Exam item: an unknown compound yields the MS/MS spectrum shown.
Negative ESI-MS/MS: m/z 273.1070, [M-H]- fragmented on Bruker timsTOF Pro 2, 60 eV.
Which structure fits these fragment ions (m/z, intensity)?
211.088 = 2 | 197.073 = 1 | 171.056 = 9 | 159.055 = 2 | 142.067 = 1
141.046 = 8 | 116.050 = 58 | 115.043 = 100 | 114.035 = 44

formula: C15H18N2OS
name: 6-(2,3-dimethylthiomorpholine-4-carbonyl)-1H-indole
smiles: CC1SCCN(C(=O)c2ccc3cc[nH]c3c2)C1C
